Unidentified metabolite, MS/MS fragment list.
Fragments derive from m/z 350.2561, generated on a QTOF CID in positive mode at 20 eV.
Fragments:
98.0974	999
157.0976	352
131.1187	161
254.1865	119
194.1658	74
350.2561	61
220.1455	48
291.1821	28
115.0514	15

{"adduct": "[M+H]+", "formula": "C18H31N5O2", "smiles": "Cc1n[nH]c(C)c1C1CCCCCN1C(=O)NCCC(=O)NC(C)C"}
